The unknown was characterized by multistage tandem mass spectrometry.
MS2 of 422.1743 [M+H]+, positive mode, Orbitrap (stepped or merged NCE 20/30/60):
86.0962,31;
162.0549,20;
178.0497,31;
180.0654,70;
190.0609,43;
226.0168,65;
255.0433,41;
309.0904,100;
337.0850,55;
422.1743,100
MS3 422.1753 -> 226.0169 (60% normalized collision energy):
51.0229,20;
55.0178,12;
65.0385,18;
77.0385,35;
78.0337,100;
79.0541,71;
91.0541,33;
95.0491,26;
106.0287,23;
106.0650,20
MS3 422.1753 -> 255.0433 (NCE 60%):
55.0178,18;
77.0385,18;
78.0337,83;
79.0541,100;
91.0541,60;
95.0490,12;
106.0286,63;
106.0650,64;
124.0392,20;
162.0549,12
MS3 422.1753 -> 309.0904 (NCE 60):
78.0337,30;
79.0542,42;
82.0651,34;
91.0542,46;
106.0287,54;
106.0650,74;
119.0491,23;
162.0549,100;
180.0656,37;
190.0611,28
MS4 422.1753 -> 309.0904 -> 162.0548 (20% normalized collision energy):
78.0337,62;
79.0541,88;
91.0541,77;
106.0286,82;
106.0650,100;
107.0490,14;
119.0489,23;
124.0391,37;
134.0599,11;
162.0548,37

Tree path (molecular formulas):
C20H28N3O5S+ -(C11H20N2O)-> C9H8NO4S+
C20H28N3O5S+ -(C10H17NO)-> C10H11N2O4S+
C20H28N3O5S+ -(C6H11NO)-> C14H17N2O4S+ -(C5H9NO2S)-> C9H8NO2+
Q: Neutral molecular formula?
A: C20H27N3O5S
Q: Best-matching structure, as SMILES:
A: CC1Oc2ccc(S(=O)(=O)N3CCC(C(=O)NC4CCCC4)CC3)cc2NC1=O
